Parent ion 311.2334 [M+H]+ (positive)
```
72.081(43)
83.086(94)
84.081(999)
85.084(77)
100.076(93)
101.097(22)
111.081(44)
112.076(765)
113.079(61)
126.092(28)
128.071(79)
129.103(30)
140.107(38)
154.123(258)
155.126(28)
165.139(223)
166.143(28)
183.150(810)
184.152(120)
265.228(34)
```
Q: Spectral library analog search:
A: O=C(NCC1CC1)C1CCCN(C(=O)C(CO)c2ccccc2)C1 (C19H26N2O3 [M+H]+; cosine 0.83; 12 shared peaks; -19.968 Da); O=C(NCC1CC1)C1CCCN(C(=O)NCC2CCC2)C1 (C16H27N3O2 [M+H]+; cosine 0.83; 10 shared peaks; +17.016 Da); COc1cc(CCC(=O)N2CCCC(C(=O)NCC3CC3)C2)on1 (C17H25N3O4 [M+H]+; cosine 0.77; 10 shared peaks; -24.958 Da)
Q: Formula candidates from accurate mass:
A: C10H30N8OS (-0.7 ppm), C17H30N2O3 (+1.5 ppm), C11H31N6O2P (+4.9 ppm), C17H30F4 (-7.2 ppm), C15H29F3N2O (+9.4 ppm); 11 CHNOPSFCl formulas within 10 ppm
Q: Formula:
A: C17H30N2O3
Q: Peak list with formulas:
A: 183.150 C10H19N2O+; 112.076 C6H10NO+; 84.081 C5H10N+
Q: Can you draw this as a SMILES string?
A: CCC(C)(C)C(O)C(=O)N1CCCC(C(=O)NCC2CC2)C1
Q: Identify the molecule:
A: N-(cyclopropylmethyl)-1-(2-hydroxy-3,3-dimethylpentanoyl)piperidine-3-carboxamide
Q: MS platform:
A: Bruker timsTOF Pro 2
Q: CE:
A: 40 eV
Q: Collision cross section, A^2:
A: 177.5
